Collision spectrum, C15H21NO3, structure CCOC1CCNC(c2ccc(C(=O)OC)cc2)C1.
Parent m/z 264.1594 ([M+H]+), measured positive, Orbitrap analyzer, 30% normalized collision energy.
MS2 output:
MID [5-30%] at m/z 45.0336 / 117.0699 / 129.0698 / 149.0596 / 161.0597 / 264.1595.
HIGH [above 30% of base peak] at m/z 58.0651 / 73.0647 / 145.1011 / 175.0754 / 189.0909 / 218.1175.
